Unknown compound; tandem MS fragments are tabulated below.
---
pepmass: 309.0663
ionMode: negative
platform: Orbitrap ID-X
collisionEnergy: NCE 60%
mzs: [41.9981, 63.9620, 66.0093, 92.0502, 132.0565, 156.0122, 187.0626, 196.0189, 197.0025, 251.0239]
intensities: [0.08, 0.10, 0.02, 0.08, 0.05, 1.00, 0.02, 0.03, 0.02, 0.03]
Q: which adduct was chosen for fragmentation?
[M-H]-
Give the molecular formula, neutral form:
C12H14N4O4S
Can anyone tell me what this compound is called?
Sulfadoxine
Translate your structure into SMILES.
COc1ncnc(NS(=O)(=O)c2ccc(N)cc2)c1OC
